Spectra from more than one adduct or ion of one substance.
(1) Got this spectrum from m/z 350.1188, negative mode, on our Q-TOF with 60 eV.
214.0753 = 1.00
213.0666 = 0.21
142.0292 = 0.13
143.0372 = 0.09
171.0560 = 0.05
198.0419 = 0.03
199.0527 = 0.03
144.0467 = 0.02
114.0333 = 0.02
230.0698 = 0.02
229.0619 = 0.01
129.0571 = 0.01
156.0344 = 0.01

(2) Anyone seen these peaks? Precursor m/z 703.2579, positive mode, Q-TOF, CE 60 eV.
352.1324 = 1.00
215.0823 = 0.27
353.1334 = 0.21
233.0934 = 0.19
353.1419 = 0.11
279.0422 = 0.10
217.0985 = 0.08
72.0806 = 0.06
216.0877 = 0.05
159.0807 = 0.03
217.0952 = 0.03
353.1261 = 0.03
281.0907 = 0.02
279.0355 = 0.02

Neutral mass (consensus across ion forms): 351.1261 from 350.1188 as [M-H]-; 351.1253 from 703.2579 as [2M+H]+
- Neutral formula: C16H21N3O4S
- Fragment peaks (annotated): from the [2M+H]+ precursor, 352.1324 C16H22N3O4S+, 217.0985 C12H13N2O2+, 215.0823 C12H11N2O2+, 72.0806 C4H10N+
- What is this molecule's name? 6-(diethylsulfamoyl)-2-hydroxy-N,N-dimethylquinoline-4-carboxamide
- Best-matching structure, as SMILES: CCN(CC)S(=O)(=O)c1ccc2nc(O)cc(C(=O)N(C)C)c2c1
